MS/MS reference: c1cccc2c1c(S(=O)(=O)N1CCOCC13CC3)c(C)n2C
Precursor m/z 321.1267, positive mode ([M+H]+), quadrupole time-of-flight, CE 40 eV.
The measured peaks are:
- > 30 %: 160.076
- 5–30 %: 144.081 [C10H10N+]	145.089 [C10H11N+]	158.098
- ≤ 5 %: 112.077 [C6H10NO+]	115.055 [C9H7+]	143.075	208.043 [C10H10NO2S+]
